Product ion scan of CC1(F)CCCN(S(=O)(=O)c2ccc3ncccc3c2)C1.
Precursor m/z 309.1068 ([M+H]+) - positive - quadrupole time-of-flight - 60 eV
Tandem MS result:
m/z,I,label
129.0579,100.0,C9H7N+
102.0470,12.6,
146.0604,11.6,
128.0500,9.0,C9H6N+
118.0655,5.1,
117.0578,3.5,
96.0815,2.9,C6H10N+
77.0393,2.2,
78.0469,2.0,C6H6+
